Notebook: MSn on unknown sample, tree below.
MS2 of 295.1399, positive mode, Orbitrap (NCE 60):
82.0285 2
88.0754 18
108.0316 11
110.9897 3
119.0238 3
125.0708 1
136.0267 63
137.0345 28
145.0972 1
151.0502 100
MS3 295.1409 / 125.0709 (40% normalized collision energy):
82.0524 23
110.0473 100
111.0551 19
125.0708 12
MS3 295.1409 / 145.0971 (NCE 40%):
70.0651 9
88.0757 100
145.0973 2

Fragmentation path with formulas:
C13H19N4O4+, minus C7H10N2O3 gives C6H9N2O+
C13H19N4O4+, minus C7H6N2O2 gives C6H13N2O2+
1. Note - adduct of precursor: [M+H]+
2. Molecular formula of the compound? C13H18N4O4
3. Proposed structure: COc1ccc(NC(=O)NCC(=O)N2CCOCC2)cn1
